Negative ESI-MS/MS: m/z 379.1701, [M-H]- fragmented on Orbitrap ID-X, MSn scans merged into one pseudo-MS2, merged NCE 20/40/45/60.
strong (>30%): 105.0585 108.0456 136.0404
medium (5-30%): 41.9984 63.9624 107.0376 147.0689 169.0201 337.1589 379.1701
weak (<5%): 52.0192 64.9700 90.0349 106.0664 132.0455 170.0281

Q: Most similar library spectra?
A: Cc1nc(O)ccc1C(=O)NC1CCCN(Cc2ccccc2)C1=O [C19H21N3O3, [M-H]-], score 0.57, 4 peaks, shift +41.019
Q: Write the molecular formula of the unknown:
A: C19H28N2O4S
Q: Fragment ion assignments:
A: 337.1589 C17H25N2O3S-, 169.0201 C7H7NO2S-, 147.0689 C9H9NO-, 106.0664 C7H8N-, 105.0585 C7H7N-, 64.9700 HO2S-, 63.9624 O2S-, 41.9984 CNO-
Q: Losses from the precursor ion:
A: C2H2O (ketene) to 337.1589
Q: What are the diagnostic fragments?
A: 41.9984 = cyanate
Q: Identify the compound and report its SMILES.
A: C1COCC1CC1CCCN(S(=O)(=O)c2ccc(C)c(NC(C)=O)c2)C1
